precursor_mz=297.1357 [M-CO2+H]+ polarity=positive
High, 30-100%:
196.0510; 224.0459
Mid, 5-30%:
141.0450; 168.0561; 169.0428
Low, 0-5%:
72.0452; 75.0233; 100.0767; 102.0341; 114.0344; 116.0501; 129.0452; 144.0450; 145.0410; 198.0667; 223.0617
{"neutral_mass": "340.1190", "formula": "C16H21ClN2O4", "fragments": "224.0459 C11H11ClNO2+; 196.0510 C10H11ClNO+; 168.0561 C9H11ClN+", "smiles": "C(=O)(CN1CCOCC1)NC(CC)(C(=O)O)c1ccc(Cl)cc1", "instrument": "Bruker timsTOF Pro 2", "collision_energy": "40 eV", "ccs": "165.4"}
